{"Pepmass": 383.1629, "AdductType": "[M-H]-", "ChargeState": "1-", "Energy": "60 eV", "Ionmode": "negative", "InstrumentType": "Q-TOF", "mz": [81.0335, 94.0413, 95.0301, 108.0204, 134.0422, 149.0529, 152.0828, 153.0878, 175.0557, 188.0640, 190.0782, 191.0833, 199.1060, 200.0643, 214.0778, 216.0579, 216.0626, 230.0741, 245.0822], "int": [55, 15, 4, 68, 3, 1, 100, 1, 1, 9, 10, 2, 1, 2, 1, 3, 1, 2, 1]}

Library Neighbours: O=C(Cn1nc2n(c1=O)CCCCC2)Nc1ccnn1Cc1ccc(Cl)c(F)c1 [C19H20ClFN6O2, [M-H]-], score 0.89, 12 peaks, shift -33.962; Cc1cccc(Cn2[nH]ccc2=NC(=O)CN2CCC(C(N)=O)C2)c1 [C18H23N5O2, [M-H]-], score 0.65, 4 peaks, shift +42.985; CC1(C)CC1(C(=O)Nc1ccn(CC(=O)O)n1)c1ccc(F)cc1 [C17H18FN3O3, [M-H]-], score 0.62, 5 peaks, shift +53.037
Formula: C19H21FN6O2
Smiles: O=C(Cn1nc2n(c1=O)CCCCC2)Nc1ccnn1Cc1ccc(F)cc1
